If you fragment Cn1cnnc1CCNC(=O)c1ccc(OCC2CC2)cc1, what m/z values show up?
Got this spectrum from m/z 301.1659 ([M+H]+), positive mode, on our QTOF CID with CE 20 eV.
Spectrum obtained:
-----
110.071 : 52 [C5H8N3+]
121.029 : 51 [C7H5O2+]
175.076 : 100 [C11H11O2+]
283.156 : 14 [C16H19N4O+]
301.166 : 71 [C16H21N4O2+]
-----
CCS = 181.3
